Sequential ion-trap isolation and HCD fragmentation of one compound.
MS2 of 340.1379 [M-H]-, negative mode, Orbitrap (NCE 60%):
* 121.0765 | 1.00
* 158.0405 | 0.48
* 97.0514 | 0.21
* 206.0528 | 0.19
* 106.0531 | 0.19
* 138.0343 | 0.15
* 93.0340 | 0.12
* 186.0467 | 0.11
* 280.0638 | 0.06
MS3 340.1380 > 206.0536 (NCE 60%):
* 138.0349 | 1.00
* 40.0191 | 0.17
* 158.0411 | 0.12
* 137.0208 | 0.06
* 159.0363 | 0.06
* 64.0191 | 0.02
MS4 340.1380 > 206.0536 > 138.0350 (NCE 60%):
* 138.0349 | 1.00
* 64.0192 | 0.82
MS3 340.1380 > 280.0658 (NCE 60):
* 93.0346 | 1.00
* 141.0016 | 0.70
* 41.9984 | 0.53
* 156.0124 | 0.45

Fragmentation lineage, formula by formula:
C18H16F2N5- -(C8H10N2)-> C10H6F2N3-
Formula	C18H17F2N5
Smiles	c1ccc(F)c(-c2ccc(N3CCC(c4ncc[nH]4)CC3)nn2)c1F
